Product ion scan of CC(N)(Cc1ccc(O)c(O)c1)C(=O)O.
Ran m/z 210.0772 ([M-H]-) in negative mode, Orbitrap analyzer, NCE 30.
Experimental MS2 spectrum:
strong (>30%): 122.037 149.060
medium (5-30%): 86.024 109.029 123.045 210.077
weak (<5%): 193.050
